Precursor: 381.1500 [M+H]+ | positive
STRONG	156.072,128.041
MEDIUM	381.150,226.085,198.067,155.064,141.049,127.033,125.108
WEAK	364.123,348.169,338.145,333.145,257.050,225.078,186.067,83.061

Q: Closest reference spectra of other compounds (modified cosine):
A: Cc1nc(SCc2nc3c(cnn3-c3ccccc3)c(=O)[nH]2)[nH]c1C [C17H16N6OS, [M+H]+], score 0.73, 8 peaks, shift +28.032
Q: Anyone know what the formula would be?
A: C19H20N6OS
Q: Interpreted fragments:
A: 156.072 C7H12N2S+, 141.049 C6H9N2S+, 128.041 C5H8N2S+
Q: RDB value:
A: 13
Q: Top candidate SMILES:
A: CC(C)c1cnc(SCc2nc3c(cnn3-c3ccccc3)c(=O)[nH]2)n1C
Q: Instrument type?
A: Bruker timsTOF Pro 2
Q: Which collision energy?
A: 40 eV
Q: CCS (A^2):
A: 187.5
